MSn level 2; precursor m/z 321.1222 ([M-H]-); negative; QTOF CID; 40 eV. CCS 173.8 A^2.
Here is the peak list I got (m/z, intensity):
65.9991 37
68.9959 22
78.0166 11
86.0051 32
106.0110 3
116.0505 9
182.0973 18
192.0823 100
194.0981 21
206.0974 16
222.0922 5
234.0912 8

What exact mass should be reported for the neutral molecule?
322.1293
Annotated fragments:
206.0974 C15H12N-; 182.0973 C13H12N-; 86.0051 C3HFNO-; 68.9959 CF3-; 65.9991 C3NO-
Composition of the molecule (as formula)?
C17H17F3N2O
Top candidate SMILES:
O=C(CNc1ccccc1Cc1ccccc1)NCC(F)(F)F
Q: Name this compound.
2-[(2-benzylphenyl)amino]-N-(2,2,2-trifluoroethyl)acetamide
